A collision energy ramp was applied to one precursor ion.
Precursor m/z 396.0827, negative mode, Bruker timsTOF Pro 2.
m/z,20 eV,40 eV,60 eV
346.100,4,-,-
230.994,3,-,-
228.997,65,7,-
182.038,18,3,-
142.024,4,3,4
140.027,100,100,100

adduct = [M-H]-
fragments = 228.997 C9H8ClNO2S-, 182.038 C9H9ClNO-, 140.027 C7H7ClN-
formula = C22H20ClNO2S
name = N-(4-chloro-2-methylphenyl)-2-diphenylmethanesulfinylacetamide
smiles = Cc1cc(Cl)ccc1NC(=O)CS(=O)C(c1ccccc1)c1ccccc1
